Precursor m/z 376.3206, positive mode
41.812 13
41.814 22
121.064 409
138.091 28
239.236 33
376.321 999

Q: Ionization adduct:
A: [M+H]+
Q: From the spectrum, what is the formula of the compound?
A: C24H41NO2
Q: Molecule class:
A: Phenol ethers
Q: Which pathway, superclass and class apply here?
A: Fatty acids > Fatty amides > N-acyl amines
Q: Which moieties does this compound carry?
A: amide; methoxy; benzene ring; long alkyl chain
Q: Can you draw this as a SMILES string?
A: CCCCCCCCCCCCCCCC(=O)NCc1cccc(OC)c1
Q: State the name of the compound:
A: N-(3-Methoxybenzyl)palmitamide
Q: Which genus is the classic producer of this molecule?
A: Lepidium
Q: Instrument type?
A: Orbitrap ID-X
Q: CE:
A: 20% (normalized)
